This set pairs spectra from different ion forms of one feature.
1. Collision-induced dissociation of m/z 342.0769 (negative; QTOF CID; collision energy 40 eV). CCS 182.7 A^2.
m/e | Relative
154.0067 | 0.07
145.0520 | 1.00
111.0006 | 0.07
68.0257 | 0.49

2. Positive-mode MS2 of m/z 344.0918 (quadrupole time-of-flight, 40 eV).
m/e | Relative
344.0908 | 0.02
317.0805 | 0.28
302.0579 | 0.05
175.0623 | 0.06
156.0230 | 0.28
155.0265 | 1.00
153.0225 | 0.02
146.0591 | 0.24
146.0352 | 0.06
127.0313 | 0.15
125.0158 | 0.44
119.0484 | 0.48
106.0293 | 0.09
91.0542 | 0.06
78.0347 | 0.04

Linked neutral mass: 343.0842 from 342.0769 as [M-H]-, 343.0845 from 344.0918 as [M+H]+
Which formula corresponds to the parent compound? C16H14ClN5O2
For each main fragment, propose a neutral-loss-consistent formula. from the [M+H]+ precursor, 156.0230 C7H7ClNO+, 155.0265 C8H8ClO+, 146.0591 C9H8NO+, 125.0158 C7H6Cl+, 119.0484 C8H7O+
Inferred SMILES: COc1ccc(Cl)cc1CNC(=O)c1ccnc(-n2cncn2)c1
